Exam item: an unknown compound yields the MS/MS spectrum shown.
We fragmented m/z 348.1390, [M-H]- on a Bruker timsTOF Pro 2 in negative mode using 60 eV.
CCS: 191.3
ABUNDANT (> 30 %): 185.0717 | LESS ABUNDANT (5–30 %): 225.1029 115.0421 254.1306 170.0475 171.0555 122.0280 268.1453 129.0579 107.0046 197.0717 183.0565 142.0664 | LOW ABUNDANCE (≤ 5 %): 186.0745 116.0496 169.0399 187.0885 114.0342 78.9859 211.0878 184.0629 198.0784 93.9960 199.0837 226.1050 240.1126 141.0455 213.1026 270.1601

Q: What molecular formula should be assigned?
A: C17H23N3O3S
Q: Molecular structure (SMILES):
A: CCN(C1CCN(C(=O)c2ccc3cc[nH]c3c2)CC1)S(C)(=O)=O
